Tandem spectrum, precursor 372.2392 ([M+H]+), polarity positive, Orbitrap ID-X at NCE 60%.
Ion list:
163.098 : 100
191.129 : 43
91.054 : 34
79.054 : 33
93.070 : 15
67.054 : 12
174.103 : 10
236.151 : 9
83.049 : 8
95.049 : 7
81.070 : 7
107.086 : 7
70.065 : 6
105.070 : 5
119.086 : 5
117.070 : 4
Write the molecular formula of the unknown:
C20H29N5O2
Top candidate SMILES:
Cc1nc(C(=O)N2CC=CCC23CCOCC3)nc(N2CCC(N)C2)c1C
